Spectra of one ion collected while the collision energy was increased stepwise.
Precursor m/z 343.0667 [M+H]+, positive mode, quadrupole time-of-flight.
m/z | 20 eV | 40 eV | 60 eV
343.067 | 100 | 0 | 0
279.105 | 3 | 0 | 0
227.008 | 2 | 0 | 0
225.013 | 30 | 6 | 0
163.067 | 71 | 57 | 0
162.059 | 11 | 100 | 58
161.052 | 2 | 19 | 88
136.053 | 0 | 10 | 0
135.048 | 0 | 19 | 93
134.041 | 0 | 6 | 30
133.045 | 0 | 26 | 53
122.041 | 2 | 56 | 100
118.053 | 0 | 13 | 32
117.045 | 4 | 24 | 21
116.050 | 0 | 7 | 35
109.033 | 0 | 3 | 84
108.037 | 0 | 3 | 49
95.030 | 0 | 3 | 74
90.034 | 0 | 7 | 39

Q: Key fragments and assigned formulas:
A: 225.013 C9H6FN2O2S+; 163.067 C9H8FN2+; 161.052 C9H6FN2+; 118.053 C7H6N2+; 117.045 C7H5N2+; 95.030 C6H4F+; 90.034 C6H4N+
Q: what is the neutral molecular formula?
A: C16H11FN4O2S
Q: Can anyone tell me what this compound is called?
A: N-(2-cyanophenyl)-1-(2-fluorophenyl)-1H-pyrazole-4-sulfonamide
Q: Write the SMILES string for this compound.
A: N#Cc1ccccc1NS(=O)(=O)c1cnn(-c2ccccc2F)c1
